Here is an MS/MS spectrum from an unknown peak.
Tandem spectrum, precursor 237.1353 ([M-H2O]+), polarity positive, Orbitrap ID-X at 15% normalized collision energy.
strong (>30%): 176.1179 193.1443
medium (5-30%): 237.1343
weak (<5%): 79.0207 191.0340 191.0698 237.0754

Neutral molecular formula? C13H21NO4. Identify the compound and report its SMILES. CC(C)(C)OC(=O)NC1CC2(C1)CC(C(=O)O)C2.
